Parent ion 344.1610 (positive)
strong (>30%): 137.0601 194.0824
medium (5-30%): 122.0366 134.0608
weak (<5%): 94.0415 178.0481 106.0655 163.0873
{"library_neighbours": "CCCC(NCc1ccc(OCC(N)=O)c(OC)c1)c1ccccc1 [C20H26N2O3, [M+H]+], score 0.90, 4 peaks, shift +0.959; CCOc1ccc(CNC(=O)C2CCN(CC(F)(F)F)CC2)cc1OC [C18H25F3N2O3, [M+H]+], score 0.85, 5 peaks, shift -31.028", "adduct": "[M+H]+", "formula": "C18H21N3O4", "fragments": "194.0824 C10H12NO3+, 137.0601 C8H9O2+, 134.0608 C8H8NO+, 106.0655 C7H8N+", "smiles": "COc1cc(CNC(=O)c2cccn2C2CC2)ccc1OCC(N)=O", "instrument": "Bruker timsTOF Pro 2", "collision_energy": "20/40/60 eV combined", "ccs": "183.0"}
